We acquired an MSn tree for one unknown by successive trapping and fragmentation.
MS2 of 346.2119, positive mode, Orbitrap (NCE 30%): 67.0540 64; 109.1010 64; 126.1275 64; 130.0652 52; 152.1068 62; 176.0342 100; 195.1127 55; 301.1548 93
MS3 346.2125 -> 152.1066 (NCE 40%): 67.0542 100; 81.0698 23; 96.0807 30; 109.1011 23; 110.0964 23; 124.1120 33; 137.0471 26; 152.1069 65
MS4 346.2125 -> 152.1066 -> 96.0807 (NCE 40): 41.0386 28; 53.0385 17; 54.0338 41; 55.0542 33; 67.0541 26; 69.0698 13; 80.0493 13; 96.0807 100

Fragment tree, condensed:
C19H28N3O3+ -(C10H14N2O2)-> C9H14NO+ -(C3H4O)-> C6H10N+
Adduct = [M+H]+
Formula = C19H27N3O3
Smiles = COc1ccc(C(=O)N(C)C)cc1NC(=O)N1CCCC1C1CCC1
